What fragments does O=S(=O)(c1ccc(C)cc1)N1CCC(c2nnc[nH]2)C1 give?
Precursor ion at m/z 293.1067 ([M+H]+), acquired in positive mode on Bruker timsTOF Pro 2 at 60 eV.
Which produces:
Abundant, > 30 %: m/z 91.0546 [C7H7+], 96.0561 [C4H6N3+]
Less abundant, 5–30 %: m/z 110.0591
Low abundance, ≤ 5 %: m/z 68.0498 [C4H6N+], 70.0400 [C2H4N3+], 82.0401 [C3H4N3+], 83.0478, 108.0555 [C5H6N3+]
CCS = 167.4
